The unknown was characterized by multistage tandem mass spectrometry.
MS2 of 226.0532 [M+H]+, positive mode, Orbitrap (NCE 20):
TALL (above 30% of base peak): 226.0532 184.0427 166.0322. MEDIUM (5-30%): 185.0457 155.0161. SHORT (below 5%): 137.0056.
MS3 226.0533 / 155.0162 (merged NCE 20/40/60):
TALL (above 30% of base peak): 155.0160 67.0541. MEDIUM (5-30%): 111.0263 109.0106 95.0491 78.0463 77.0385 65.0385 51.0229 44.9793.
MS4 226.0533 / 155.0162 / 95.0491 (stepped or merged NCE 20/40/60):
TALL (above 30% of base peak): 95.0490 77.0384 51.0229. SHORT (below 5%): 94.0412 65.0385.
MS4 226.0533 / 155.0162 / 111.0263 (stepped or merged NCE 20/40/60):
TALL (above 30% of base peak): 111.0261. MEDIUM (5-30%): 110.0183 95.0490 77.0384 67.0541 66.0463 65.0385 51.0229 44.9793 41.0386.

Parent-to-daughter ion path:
C10H12NO3S+, minus C3H5NO gives C7H7O2S+, minus COS gives C6H7O+
C10H12NO3S+, minus C3H5NO gives C7H7O2S+, minus CO2 gives C6H7S+
{"formula": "C10H11NO3S", "name": "5-acetyl-4H,5H,6H,7H-thieno[3,2-c]pyridine-2-carboxylic acid", "smiles": "CC(=O)N1CCc2sc(C(=O)O)cc2C1"}
